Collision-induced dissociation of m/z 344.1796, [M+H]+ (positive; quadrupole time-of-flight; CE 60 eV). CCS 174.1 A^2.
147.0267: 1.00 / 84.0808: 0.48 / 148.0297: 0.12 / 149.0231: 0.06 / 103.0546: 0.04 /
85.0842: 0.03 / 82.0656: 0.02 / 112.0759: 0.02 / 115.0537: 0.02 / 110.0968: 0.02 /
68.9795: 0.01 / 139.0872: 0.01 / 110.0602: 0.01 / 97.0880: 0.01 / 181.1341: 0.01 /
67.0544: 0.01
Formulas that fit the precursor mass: C19H25N3OS (+1.4 ppm), C11H29N5O3S2 (+3.3 ppm), C20H26NO2P (+6.4 ppm); 43 CHNOPSFCl formulas within 10 ppm
So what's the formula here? C19H25N3OS
For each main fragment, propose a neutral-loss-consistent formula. 147.0267 C9H7S+, 84.0808 C5H10N+
Structure, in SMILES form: O=C(NCc1csc2ccccc12)N1CCCC(N2CCCC2)C1
What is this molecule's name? N-[(1-benzothiophen-3-yl)methyl]-3-(pyrrolidin-1-yl)piperidine-1-carboxamide
